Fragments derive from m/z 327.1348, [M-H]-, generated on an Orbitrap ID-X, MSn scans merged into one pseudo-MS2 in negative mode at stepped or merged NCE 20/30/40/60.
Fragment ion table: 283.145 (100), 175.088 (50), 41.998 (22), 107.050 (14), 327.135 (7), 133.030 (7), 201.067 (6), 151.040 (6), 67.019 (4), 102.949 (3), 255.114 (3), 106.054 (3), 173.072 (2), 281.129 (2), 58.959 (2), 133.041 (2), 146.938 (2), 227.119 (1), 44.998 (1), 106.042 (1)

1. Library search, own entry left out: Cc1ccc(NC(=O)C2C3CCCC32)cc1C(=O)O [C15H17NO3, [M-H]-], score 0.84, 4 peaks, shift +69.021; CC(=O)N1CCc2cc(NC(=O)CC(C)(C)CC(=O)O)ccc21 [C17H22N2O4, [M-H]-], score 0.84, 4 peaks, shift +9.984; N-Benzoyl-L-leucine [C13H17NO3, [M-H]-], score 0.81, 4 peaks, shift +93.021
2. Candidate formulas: C18H20N2O4 (-0.7 ppm), C15H24ClF3O2 (+1.2 ppm), C14H24F3O3P (+1.7 ppm), C9H19F3N8S (+4.7 ppm); 25 CHNOPSFCl formulas within 5 ppm
3. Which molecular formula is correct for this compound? C18H20N2O4
4. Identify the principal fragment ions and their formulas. 283.145 C17H19N2O2-; 201.067 C11H9N2O2-; 175.088 C10H11N2O-; 151.040 C8H7O3-; 133.030 C8H5O2-; 107.050 C7H7O-; 67.019 C4H3O-; 41.998 CNO-
5. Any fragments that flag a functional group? 41.998 = cyanate
6. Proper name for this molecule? 6-{[4-(2-oxo-1-pyrrolidinyl)anilino]carbonyl}-3-cyclohexene-1-carboxylic acid
7. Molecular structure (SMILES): O=C(O)C1CC=CCC1C(=O)Nc1ccc(N2CCCC2=O)cc1
